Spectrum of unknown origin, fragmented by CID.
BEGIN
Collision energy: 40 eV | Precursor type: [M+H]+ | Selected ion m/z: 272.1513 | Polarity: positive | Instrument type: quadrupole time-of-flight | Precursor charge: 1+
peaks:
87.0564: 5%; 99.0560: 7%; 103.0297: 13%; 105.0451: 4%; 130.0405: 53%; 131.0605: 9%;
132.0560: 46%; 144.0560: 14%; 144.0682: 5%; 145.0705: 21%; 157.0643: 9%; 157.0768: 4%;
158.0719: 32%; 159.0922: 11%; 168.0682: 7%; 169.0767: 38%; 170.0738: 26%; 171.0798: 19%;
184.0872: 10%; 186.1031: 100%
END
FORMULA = C14H17N5O
SMILES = N#Cc1ccncc1N1CCCC(N2CCNC2=O)C1
